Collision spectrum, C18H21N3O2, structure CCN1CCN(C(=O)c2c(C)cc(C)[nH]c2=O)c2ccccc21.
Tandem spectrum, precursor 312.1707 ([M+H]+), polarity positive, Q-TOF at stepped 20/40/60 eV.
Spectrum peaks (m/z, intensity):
[94.066 [14] = C6H8N+, 133.076 [2] = C8H9N2+, 134.084 [6] = C8H10N2+, 150.055 [100] = C8H8NO2+, 163.123 [8] = C10H15N2+, 312.171 [3] = C18H22N3O2+]
Collision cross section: 168.7
